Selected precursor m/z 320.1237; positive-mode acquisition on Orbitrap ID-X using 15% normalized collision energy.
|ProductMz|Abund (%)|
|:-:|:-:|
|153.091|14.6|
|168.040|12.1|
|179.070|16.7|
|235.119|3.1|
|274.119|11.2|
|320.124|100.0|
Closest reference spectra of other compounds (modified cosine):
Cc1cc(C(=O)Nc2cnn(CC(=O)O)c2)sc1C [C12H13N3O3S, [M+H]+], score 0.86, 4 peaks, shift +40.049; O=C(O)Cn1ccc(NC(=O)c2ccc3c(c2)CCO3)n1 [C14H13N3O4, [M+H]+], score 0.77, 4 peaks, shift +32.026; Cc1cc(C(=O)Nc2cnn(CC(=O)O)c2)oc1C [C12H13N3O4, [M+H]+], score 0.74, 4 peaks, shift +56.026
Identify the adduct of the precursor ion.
[M+H]+
exact_mass_neutral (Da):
319.1168
Possible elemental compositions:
C15H17N3O5 (-1.2 ppm), C11H13F4N7 (-1.4 ppm), C9H18N7O4P (+2.0 ppm), C21H15F2N (-2.6 ppm); 22 CHNOPSFCl formulas within 5 ppm
What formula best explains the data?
C15H17N3O5
Annotate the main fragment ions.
179.070 C10H11O3+; 168.040 C6H6N3O3+; 153.091 C9H13O2+
Structure, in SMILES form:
COc1cc(C(=O)Nc2cnn(CC(=O)O)c2)cc(OC)c1C
